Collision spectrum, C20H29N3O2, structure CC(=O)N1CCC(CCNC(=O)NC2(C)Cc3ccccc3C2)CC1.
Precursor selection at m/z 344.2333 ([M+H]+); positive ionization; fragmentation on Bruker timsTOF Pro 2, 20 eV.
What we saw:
112.1125	5	C7H14N+
131.0861	9	C10H11+
148.1130	7	C10H14N+
154.1239	5	C9H16NO+
171.1500	100	C9H19N2O+
197.1292	45	C10H17N2O2+
214.1558	24	C10H20N3O2+
344.2346	12	C20H30N3O2+
